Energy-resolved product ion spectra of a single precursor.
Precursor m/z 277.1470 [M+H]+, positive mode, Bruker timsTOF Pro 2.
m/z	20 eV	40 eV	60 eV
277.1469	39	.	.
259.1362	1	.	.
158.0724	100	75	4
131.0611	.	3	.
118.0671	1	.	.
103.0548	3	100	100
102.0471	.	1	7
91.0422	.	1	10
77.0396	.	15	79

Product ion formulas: 103.0548 C5H8FO+
Give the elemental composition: C14H17FN4O
Give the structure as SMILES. OCC1CC(F)CN1Cc1cnn(-c2ccccc2)n1
What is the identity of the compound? [(2S,4S)-4-fluoro-1-[(2-phenyl-2H-1,2,3-triazol-4-yl)methyl]pyrrolidin-2-yl]methanol
